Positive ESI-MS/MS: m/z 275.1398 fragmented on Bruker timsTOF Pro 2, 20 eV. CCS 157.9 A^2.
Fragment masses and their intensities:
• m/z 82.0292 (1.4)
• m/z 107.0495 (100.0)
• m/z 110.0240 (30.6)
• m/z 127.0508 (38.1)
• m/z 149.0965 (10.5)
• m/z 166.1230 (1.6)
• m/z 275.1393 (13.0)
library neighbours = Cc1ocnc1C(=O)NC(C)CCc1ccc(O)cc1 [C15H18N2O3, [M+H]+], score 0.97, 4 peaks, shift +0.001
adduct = [M+H]+
formula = C15H18N2O3
fragments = 127.0508 C5H7N2O2+, 110.0240 C5H4NO2+, 107.0495 C7H7O+
groups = amide; phenol; benzene ring
smiles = CC(CCc1ccc(O)cc1)NC(=O)Cc1ccon1
name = N-[4-(4-hydroxyphenyl)butan-2-yl]-2-(1,2-oxazol-3-yl)acetamide
